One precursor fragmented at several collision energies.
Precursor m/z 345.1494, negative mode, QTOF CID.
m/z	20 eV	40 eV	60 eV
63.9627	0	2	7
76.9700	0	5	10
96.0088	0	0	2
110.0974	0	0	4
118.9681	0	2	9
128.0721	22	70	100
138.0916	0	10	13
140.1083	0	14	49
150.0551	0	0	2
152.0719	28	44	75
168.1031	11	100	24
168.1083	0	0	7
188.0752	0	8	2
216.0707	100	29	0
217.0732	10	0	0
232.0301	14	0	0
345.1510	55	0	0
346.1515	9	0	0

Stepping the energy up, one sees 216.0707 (C9H14NO3S-) lose its lead to 128.0721 (C6H10NO2-).
Fragmented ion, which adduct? [M-H]-. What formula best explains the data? C15H26N2O5S. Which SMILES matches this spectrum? CC1CCC(NS(=O)(=O)CC(=O)N2CCCCC2C(=O)O)CC1.
